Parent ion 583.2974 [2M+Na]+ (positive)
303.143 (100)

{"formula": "C13H20N4O3", "instrument": "Bruker timsTOF Pro 2", "collision_energy": "20 eV", "ccs": "238.1"}
